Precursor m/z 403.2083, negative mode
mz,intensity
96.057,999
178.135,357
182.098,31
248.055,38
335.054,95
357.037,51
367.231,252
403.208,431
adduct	[M+Cl]-
neutral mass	368.2388
formula	C19H30F2N4O
precursor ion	C19H30ClF2N4O-
fragments	96.057 C4H6N3-
smiles	Cc1cn(C2CCCCC2)nc1NC(=O)NC(C)C1CCC(F)(F)CC1
instrument	Orbitrap ID-X, MSn scans merged into one pseudo-MS2
collision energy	stepped or merged NCE 20/30/40/60
